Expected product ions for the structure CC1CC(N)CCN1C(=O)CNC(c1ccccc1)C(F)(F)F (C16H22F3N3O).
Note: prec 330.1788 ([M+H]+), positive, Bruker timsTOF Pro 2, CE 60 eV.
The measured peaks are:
large (over 30%) | 109.045 159.042 [C8H6F3+]
medium (5 to 30%) | 98.096 [C6H12N+]
small (up to 5%) | 91.055 139.036
